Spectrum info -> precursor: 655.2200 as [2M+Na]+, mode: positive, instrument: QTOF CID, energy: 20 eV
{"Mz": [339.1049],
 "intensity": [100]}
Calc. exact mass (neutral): 316.1147
Neutral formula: C13H15F3N4O2
